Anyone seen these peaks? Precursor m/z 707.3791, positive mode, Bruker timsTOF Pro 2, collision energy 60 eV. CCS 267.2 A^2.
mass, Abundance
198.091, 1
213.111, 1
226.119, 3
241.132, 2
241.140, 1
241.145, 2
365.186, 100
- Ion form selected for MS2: [2M+Na]+
- Uncharged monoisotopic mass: 342.1943
- Can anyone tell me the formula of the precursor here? C40H52N4NaO6+
- Which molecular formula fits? C20H26N2O3
- State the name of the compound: N-[2,6-bis(propan-2-yl)phenyl]-2-[(2-methoxypyridin-3-yl)oxy]acetamide
- 2D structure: COc1ncccc1OCC(=O)Nc1c(C(C)C)cccc1C(C)C
